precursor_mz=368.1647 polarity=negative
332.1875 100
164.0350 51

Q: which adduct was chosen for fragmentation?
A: [M+Cl]-
Q: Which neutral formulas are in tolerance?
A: C20H23N5 (-0.1 ppm), C12H24F5N5 (+0.3 ppm), C17H32FNS2 (-2.2 ppm), C9H26ClF2N9 (-4.4 ppm), C17H29F2NOS (+4.5 ppm); 9 CHNOPSFCl formulas within 5 ppm
Q: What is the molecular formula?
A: C20H23N5
Q: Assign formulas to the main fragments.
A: 332.1875 C20H22N5-
Q: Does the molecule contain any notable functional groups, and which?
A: tertiary amine, benzene ring, pyrrolidine, pyrimidine
Q: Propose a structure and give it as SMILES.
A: [nH]1c(C)cc2ncnc(N3CC4CN(Cc5ccccc5)CC4C3)c12
Q: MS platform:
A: Orbitrap ID-X
Q: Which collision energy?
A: NCE 20%
